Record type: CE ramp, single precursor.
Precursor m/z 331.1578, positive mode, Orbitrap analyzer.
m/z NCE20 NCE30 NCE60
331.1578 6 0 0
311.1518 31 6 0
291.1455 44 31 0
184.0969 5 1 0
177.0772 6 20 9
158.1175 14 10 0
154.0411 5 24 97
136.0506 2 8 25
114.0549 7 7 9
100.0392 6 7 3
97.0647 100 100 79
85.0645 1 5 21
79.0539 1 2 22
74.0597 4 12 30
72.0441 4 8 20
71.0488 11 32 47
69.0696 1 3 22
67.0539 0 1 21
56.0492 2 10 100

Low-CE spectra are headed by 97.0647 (C6H9O+); high-CE spectra are headed by 56.0492 (C3H6N+).
Selected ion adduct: [M+H]+
Q: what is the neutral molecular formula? C14H20F2N4O3
Annotated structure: Cn1ncc(NC(=O)N2CCOC(C3CCCO3)C2)c1C(F)F
